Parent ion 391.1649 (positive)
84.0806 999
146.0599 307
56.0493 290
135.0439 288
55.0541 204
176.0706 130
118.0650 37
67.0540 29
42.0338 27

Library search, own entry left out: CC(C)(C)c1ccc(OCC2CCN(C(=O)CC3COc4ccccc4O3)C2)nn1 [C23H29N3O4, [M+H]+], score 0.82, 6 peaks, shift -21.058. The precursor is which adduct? [M+H]+. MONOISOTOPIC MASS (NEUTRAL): 390.1580. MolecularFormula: C23H22N2O4. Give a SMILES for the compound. O=C(Cc1ccc2c(c1)OCO2)N1CCC(Oc2cccc3cccnc23)CC1. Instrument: Orbitrap ID-X. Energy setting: NCE 60%.
